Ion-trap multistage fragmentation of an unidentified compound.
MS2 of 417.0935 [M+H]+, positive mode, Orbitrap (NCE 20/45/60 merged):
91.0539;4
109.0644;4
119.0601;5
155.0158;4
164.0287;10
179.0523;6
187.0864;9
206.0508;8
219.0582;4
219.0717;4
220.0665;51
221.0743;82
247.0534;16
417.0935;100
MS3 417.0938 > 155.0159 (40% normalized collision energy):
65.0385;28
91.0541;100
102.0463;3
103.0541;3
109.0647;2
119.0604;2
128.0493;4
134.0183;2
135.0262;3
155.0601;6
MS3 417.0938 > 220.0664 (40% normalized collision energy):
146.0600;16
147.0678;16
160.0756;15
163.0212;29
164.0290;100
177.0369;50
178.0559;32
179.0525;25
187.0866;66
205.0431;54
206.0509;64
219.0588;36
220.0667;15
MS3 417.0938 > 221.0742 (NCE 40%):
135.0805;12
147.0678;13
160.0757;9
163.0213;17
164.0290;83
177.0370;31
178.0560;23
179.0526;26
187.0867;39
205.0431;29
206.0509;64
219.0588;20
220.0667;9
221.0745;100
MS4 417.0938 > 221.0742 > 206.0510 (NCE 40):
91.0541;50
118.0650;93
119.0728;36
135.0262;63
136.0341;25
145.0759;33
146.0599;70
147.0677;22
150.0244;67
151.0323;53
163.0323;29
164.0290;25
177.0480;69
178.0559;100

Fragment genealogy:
C20H21N2O4S2+ -(C13H14N2O2S)-> C7H7O2S+
C20H21N2O4S2+ -(C9H9O3S)-> C11H12N2OS+
C20H21N2O4S2+ -(C9H8O3S)-> C11H13N2OS+ -(CH3)-> C10H10N2OS+
{"formula": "C20H20N2O4S2", "smiles": "COc1ccc(-c2nc(NC(=O)CS(=O)(=O)c3ccc(C)cc3)sc2C)cc1"}
